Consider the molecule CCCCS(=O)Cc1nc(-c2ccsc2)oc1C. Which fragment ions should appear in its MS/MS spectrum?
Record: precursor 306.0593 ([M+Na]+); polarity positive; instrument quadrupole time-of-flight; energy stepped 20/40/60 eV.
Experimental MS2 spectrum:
306.0593 = 100 [C13H17NNaO2S2+]
201.0223 = 89 [C9H8NNaOS+]
249.9964 = 27 [C9H9NNaO2S2+]
128.0279 = 15
164.1184 = 4
203.0176 = 4
248.9899 = 3 [C9H8NNaO2S2+]
127.0194 = 2 [C4H8NaOS+]
CCS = 174.3
